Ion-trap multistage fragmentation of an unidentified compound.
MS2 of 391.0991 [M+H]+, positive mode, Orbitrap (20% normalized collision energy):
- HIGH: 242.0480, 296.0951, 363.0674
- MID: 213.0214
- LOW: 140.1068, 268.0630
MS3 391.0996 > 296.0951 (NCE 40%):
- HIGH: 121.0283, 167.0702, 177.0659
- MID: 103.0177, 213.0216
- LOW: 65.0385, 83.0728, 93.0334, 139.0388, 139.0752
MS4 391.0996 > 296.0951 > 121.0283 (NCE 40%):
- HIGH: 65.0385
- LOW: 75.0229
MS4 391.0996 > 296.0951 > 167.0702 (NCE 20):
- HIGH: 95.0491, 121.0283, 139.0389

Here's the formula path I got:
C15H23N2O6S2+ -(CH5NO2S)-> C14H18NO4S+ -(C7H13NO2S)-> C7H5O2+
{"formula": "C15H22N2O6S2", "smiles": "CCOC(=O)c1cccc(S(=O)(=O)N2CCCC(NS(C)(=O)=O)C2)c1"}
